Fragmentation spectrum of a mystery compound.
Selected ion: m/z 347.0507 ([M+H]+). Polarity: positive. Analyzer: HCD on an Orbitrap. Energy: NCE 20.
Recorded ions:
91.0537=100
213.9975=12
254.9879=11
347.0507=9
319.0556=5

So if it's [M+H]+, the molecule itself is 347.0507 - 1.0073 = 346.0434 Da.
The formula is C15H15BrN4O (+1.4 ppm, RDBE 10).
Main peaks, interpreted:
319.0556 C14H16BrN4+, loss of carbon monoxide (CO)
254.9879 C8H8BrN4O+, loss of toluene (C7H8)
213.9975 C7H9BrN3+, loss of C8H7NO
91.0537 C7H7+, loss of C8H9BrN4O; benzyl/tropylium
Fragment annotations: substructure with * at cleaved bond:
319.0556 *CN(CCN(*)Cc1ccccc1)c1ncc(Br)cn1
254.9879 *N1CCN(c2ncc(Br)cn2)CC1=O
213.9975 *CCN(C*)c1ncc(Br)cn1
91.0537 *Cc1ccccc1
Verdict: 1-Benzyl-4-(5-bromopyrimidin-2-yl)piperazin-2-one, formula C15H15BrN4O, SMILES C(c1ccccc1)N1CCN(c2ncc(Br)cn2)CC1=O.
